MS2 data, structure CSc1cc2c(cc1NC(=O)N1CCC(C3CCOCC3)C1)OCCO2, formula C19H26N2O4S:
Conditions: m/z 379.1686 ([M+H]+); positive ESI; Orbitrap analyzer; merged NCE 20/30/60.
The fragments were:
mass/charge | norm. int. | assignment
:-: | :-: | :-:
379.1679 | 12 | C19H27N2O4S+
224.0375 | 18 | C10H10NO3S+
182.1174 | 100 | C10H16NO2+
164.1069 | 6 | C10H14NO+
156.1381 | 45 | C9H18NO+
152.1069 | 6 | C9H14NO+
110.0964 | 6 | C7H12N+
95.0854 | 12 | C7H11+
93.0698 | 15 | C7H9+
91.0541 | 6 | C7H7+
79.0541 | 10 | C6H7+
67.0541 | 18 | C5H7+
